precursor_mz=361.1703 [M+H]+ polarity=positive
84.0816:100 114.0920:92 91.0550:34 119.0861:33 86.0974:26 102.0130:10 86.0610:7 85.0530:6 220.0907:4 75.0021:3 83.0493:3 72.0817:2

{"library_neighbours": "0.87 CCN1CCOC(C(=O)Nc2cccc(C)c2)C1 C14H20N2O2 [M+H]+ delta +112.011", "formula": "C18H24N4O2S", "fragments": "119.0861 C9H11+, 114.0920 C6H12NO+, 84.0816 C5H10N+", "smiles": "CCN1CCOC(C(=O)Nc2nnc(C(C)(C)c3ccccc3)s2)C1", "instrument": "Bruker timsTOF Pro 2", "collision_energy": "60 eV", "ccs": "191.9"}
